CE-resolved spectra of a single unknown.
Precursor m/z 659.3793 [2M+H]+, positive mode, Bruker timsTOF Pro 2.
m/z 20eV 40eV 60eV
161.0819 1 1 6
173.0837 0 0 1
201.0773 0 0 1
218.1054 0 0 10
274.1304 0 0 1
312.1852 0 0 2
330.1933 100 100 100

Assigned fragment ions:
330.1933 C17H24N5O2+
Write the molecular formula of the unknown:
C17H23N5O2
Resolved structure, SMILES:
CC(C(=O)NCC(=O)Nc1ccc(-n2cncn2)cc1)C(C)(C)C
